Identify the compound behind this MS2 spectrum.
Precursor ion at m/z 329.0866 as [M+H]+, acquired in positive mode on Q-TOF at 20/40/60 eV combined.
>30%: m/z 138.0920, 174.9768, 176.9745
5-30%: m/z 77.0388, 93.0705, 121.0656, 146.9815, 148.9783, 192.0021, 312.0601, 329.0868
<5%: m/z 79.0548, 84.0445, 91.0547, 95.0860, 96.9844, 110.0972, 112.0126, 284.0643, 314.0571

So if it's [M+H]+, the molecule itself is 329.0866 - 1.0073 = 328.0793 Da.
Mass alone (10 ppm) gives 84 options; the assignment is C15H15ClF2N2O2, error +1.0 ppm, RDBE 8.
Formulas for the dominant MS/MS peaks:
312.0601 C15H13ClF2NO2+, loss of ammonia (H3N)
192.0021 C7H5ClF2NO+, loss of C8H11NO
174.9768 C7H2ClF2O+, loss of C8H14N2O
146.9815 C6H2ClF2+, loss of C9H14N2O2
77.0388 C6H5+, loss of C9H11ClF2N2O2; phenyl
Fragments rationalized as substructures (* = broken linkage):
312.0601 *C(=O)CCC(NC(=O)c1c(F)ccc(F)c1Cl)C(*)C1CC1
192.0021 *NC(=O)c1c(F)ccc(F)c1Cl
174.9768 *C(=O)c1c(F)ccc(F)c1Cl
146.9815 *c1c(F)ccc(F)c1Cl
The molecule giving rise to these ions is O=C1CCC(NC(=O)c2c(F)ccc(F)c2Cl)C(C2CC2)N1 (C15H15ClF2N2O2).
